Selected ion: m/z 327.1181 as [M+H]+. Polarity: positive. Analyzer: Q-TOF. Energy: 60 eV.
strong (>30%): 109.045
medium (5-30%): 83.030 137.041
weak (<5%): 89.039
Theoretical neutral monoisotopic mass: 326.1100. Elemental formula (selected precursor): C15H20FN2O3S+. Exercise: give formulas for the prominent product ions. 109.045 C7H6F+. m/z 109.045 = C7H6F+. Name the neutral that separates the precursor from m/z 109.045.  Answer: C8H14N2O3S. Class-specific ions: 109.045 = fluorobenzyl. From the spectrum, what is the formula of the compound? C15H19FN2O3S. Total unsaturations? 7. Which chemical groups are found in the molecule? amide, tertiary amine, benzene ring, piperazine, aryl fluoride. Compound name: 8-(3-fluoro-4-methylbenzoyl)-octahydro-2lambda6-pyrazino[2,1-c][1,4]thiazine-2,2-dione. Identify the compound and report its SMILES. Cc1ccc(C(=O)N2CCN3CCS(=O)(=O)CC3C2)cc1F.
